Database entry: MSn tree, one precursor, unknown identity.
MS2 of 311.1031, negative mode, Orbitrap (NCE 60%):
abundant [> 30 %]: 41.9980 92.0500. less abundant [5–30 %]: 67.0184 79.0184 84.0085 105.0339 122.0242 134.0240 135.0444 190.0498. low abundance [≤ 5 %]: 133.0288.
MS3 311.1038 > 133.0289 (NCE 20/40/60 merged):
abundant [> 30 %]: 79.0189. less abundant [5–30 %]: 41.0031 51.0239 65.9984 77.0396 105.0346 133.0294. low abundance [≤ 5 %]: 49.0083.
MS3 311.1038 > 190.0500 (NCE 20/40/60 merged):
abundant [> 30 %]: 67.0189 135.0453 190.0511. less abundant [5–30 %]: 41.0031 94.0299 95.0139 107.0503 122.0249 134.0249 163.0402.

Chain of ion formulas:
C17H15N2O4- -(C9H10N2O2)-> C8H5O2-
C17H15N2O4- -(C7H7NO)-> C10H8NO3-
Q: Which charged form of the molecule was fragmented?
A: [M-H]-
Q: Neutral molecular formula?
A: C17H16N2O4
Q: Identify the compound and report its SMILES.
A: O=C(NCC(O)c1ccc(-c2ccco2)o1)Nc1ccccc1
